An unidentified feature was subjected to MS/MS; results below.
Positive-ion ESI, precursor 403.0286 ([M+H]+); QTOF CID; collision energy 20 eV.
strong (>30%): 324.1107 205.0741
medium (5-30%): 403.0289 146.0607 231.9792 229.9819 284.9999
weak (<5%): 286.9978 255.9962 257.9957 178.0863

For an [M+H]+ ion, the uncharged species has mass 403.0286 - 1.0073 = 402.0213 Da.
Allowing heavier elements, C18H15BrN2O4 fits at -0.5 ppm (RDBE 12).
Fragment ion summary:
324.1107 C18H16N2O4+, loss of a bromine radical (Br)
284.9999 C14H10BrN2+, loss of C4H6O4
255.9962 C10H11BrNO2+, loss of C8H5NO2
229.9819 C8H9BrNO2+, loss of C10H7NO2
146.0607 C9H8NO+, loss of C9H8BrNO3
Portions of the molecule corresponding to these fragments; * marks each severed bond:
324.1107 *c1cc2c(cc1NC(=O)C(C)Oc1ccc(C#N)cc1)OCCO2
229.9819 *Nc1cc2c(cc1Br)OCCO2
146.0607 *C(C)Oc1ccc(C#N)cc1
Spectrum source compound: CC(Oc1ccc(C#N)cc1)C(=O)Nc1cc2c(cc1Br)OCCO2, C18H15BrN2O4.
